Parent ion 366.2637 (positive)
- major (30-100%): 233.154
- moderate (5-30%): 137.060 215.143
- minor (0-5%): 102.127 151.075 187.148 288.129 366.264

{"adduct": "[M+NH4]+", "neutral_mass": "348.2301", "candidate_formulas": "C21H32O4 (-0.5 ppm), C14H32N6O2S (-2.5 ppm), C14H29F5N4 (-3.9 ppm); 11 CHNOPSFCl formulas within 5 ppm", "formula": "C21H32O4", "class": "Sesquiterpenoids", "groups": "carboxylic acid, ester", "smiles": "C=C(C(=O)O)C1CC(OC(=O)CC(C)CC)C2(C)CCCC(=C)C2C1", "instrument": "Orbitrap ID-X", "collision_energy": "15% (normalized)"}
